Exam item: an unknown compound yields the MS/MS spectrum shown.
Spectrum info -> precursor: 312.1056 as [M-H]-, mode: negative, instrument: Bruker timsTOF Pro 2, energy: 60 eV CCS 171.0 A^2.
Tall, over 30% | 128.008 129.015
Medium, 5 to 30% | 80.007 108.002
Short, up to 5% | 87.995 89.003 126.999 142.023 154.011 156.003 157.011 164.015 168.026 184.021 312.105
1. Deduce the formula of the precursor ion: C15H16F2NO4-
2. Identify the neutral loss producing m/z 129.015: C9H13NO3
3. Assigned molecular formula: C15H17F2NO4
4. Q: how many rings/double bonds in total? 7
5. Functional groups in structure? amide, phenol, benzene ring, morpholine, aryl fluoride
6. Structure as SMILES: CC1OCCC12CN(C(=O)c1ccc(O)c(F)c1F)CCO2
